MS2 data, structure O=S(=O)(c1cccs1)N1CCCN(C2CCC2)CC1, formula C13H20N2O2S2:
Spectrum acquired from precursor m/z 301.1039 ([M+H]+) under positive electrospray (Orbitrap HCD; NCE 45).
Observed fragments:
55.0541:999[C4H7+] 247.0568:279[C9H15N2O2S2+] 83.0728:227[C5H9N+] 99.0915:201[C5H11N2+] 163.0534:194[C5H11N2O2S+] 301.1039:183[C13H21N2O2S2+] 98.0837:163[C5H10N2+] 259.0568:161[C10H15N2O2S2+] 44.0495:153[C2H6N+] 82.0650:110[C5H8N+] 112.0993:90[C6H12N2+] 58.0650:90[C3H8N+]
